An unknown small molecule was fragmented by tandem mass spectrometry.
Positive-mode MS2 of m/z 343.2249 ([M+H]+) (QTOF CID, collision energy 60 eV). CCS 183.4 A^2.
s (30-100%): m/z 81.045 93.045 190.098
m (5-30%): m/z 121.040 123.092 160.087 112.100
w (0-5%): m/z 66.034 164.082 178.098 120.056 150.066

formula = C18H26N6O
smiles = Cc1cnc(C(=O)N2CCCN(Cc3nccn3C(C)C)CC2)cn1
